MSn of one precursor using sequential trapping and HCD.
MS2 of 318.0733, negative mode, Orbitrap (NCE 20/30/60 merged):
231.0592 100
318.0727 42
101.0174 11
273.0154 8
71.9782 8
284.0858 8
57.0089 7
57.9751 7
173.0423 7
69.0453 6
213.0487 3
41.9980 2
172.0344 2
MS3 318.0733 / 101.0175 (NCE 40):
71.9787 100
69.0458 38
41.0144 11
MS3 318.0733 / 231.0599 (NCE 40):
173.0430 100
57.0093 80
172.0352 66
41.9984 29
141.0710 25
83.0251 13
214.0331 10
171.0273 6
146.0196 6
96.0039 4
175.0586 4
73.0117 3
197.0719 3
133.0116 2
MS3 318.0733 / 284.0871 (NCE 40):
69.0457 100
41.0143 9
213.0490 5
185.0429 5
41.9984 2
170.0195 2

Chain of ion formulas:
C15H16N3OS2-, minus C12H11NOS gives C3H5N2S-
C15H16N3OS2-, minus C3H5NS gives C12H11N2OS-
C15H16N3OS2-, minus H2S gives C15H14N3OS-
Q: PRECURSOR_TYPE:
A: [M-H]-
Q: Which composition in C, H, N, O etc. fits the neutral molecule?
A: C15H17N3OS2
Q: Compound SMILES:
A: CCNC(=S)NNC(=O)c1csc(C)c1-c1ccccc1
